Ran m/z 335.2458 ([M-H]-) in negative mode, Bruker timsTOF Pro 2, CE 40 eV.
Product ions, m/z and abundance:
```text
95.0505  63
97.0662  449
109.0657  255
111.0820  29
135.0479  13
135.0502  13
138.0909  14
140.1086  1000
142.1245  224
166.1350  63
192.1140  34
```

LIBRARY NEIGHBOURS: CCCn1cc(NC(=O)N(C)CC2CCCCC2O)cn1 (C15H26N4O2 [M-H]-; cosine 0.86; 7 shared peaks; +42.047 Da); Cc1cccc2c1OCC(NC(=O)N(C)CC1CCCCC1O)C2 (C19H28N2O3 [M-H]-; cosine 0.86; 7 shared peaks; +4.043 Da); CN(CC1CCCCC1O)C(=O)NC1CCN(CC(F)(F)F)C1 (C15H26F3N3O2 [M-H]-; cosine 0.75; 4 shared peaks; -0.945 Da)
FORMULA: C18H32N4O2
SMILES: c1nn(CC(C)C)c(CC)c1NC(=O)N(C)CC1CCCCC1O
